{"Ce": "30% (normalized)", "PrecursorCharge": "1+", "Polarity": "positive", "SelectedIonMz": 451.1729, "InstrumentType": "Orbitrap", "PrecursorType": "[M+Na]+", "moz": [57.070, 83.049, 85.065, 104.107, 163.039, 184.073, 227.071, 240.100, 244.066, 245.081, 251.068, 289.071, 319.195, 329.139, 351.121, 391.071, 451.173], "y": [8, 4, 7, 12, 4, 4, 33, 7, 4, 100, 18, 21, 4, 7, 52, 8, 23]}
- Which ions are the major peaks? 351.121 C19H20NaO5+; 289.071 C15H13O6+; 251.068 C14H12NaO3+; 245.081 C14H13O4+; 227.071 C14H11O3+
- Any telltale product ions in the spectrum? 57.070 = butyl cation
- Formula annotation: C24H28O7
- What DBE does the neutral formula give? 11
- Which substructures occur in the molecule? ester; benzene ring
- Identify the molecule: [8,8-dimethyl-10-(3-methylbut-2-enoyloxy)-2-oxo-9,10-dihydropyrano[2,3-f]chromen-9-yl] 3-methylbutanoate
- Predicted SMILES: CC(C)=CC(=O)OC1c2c(ccc3ccc(=O)oc23)OC(C)(C)C1OC(=O)CC(C)C
- From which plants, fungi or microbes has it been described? Glehnia littoralis
